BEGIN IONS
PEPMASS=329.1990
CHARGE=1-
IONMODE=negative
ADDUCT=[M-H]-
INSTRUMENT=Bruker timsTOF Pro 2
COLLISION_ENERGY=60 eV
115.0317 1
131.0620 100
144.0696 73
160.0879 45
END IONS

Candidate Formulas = C13H29F3N4S (-0.7 ppm), C18H26N4O2 (+2.1 ppm), C13H24F2N8 (-8.9 ppm); 19 CHNOPSFCl formulas within 10 ppm
Formula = C18H26N4O2
Precursor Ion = C18H25N4O2-
Fragments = 160.0879 C9H10N3-, 144.0696 C9H8N2-, 131.0620 C8H7N2-
Groups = urea; benzene ring; imidazole
Smiles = Cc1cccc2[nH]c(CNC(=O)NCCCC3CCCCO3)nc12
